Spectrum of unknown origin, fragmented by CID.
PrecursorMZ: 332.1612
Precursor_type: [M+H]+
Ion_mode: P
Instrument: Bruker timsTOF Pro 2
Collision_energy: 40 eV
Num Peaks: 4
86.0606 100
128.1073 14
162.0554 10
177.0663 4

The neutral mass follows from [M+H]+ as 332.1612 - 1.0073 = 331.1539 Da.
Searched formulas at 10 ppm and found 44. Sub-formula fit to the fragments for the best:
C10H21N9O2S +0.1 ppm, 100%
C17H21N3O4 +2.2 ppm, 100%
C11H22N7O3P +5.3 ppm, 100%
C15H18FN7O -5.3 ppm, 100%
C10H18FN9O3 +6.8 ppm, 100%
Although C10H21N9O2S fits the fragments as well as C17H21N3O4 does, the formula is C17H21N3O4 (+2.2 ppm, RDBE 9).
Sub-formulas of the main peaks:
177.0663 C9H9N2O2+, loss of C8H13NO2
128.1073 C7H14NO+, loss of C10H8N2O3
86.0606 C4H8NO+, loss of C13H14N2O3
Assign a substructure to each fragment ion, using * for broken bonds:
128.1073 *C1CN(C(C)C)CCO1
86.0606 *C1CN(*)CCO1
The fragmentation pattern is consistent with COC(=O)c1ccc(-c2noc(C3CN(C(C)C)CCO3)n2)cc1, formula C17H21N3O4.
